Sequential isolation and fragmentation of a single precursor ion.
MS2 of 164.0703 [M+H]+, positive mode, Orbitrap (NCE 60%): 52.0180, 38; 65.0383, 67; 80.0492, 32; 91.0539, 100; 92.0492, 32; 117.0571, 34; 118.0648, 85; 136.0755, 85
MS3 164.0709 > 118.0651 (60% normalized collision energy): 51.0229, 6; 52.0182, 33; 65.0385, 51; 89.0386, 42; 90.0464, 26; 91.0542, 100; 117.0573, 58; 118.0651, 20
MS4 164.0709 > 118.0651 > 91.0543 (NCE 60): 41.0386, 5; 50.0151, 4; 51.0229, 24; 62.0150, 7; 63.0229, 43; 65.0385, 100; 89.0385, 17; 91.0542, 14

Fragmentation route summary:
C9H10NO2+ -(CH2O2)-> C8H8N+ -(CHN)-> C7H7+
{"formula": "C9H9NO2", "smiles": "O=C(O)c1cncc(C2CC2)c1", "name": "5-cyclopropylnicotinic acid"}
